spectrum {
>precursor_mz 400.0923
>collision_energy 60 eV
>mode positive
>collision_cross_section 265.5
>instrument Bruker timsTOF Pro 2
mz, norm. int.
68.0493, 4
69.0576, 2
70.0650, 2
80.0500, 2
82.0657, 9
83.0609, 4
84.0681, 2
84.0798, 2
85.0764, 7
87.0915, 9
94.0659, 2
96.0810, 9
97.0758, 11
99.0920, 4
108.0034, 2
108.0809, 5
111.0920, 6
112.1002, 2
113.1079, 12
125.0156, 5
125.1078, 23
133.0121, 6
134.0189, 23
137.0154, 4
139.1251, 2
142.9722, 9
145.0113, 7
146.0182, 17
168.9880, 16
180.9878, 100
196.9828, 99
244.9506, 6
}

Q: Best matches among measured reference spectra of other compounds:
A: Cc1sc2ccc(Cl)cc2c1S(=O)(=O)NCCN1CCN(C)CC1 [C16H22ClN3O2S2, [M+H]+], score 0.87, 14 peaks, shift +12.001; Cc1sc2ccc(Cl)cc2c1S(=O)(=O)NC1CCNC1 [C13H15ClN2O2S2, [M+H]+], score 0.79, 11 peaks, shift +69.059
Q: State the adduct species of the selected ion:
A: [M+H]+
Q: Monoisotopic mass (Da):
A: 399.0842
Q: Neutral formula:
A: C17H22ClN3O2S2
Q: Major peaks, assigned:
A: 180.9878 C9H6ClS+, 168.9880 C8H6ClS+, 146.0182 C9H6S+, 125.1078 C7H13N2+, 113.1079 C6H13N2+, 97.0758 C5H9N2+, 87.0915 C4H11N2+, 82.0657 C5H8N+
Q: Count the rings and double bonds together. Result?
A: 8
Q: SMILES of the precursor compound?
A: Cc1sc2ccc(Cl)cc2c1S(=O)(=O)N1CCC(N2CCNCC2)C1
